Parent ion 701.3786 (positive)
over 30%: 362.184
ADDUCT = [2M+Na]+
NEUTRAL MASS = 339.1947
FORMULA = C20H25N3O2
FRAGMENTS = 362.184 C20H25N3NaO2+
INSTRUMENT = Bruker timsTOF Pro 2
COLLISION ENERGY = 40 eV
CCS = 262.6
